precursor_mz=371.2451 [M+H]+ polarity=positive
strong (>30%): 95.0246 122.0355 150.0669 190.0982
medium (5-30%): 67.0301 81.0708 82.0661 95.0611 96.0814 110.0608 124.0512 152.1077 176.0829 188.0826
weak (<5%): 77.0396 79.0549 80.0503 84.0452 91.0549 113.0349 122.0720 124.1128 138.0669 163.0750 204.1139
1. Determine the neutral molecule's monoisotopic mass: 370.2369
2. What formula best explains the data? C21H30N4O2
3. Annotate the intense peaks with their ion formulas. 190.0982 C10H12N3O+; 150.0669 C7H8N3O+; 95.0246 C4H3N2O+
4. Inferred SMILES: O=C1CCC2CN(c3cncc(OC4CCCCC4)n3)CCC2N1C1CC1
5. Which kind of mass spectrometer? Bruker timsTOF Pro 2
6. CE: 60 eV
7. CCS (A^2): 195.8
